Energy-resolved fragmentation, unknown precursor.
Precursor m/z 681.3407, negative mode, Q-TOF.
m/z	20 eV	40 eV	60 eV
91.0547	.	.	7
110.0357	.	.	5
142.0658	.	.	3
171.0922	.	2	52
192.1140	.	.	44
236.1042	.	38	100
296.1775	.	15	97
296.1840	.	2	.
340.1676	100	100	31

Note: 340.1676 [C19H22N3O3-] is the top peak at low CE, replaced by 236.1042 [C11H14N3O3-] once the energy is high.
By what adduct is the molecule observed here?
[2M-H]-
What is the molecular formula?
C19H23N3O3
Propose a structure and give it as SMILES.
CC1CCC(C(=O)O)CN1C(=O)c1ccn(CCc2ccccc2)n1
Compound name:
6-methyl-1-[1-(2-phenylethyl)-1H-pyrazole-3-carbonyl]piperidine-3-carboxylic acid
